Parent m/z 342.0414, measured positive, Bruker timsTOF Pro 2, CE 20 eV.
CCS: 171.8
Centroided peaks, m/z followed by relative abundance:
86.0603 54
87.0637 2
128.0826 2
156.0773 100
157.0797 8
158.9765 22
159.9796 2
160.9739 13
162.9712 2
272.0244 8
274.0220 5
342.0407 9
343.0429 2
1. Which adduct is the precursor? [M+H]+
2. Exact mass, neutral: 341.0334
3. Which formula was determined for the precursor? C14H14Cl2N3O3+
4. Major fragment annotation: 158.9765 C7H5Cl2+, 156.0773 C6H10N3O2+, 86.0603 C4H8NO+
5. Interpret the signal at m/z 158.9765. C7H5Cl2+
6. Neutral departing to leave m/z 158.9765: C7H9N3O3
7. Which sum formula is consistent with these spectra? C14H13Cl2N3O3
8. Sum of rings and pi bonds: 9
9. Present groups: amide, benzene ring, morpholine, aryl chloride
10. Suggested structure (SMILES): O=C(Cc1ccc(Cl)cc1Cl)N1CCOCC1c1ncon1
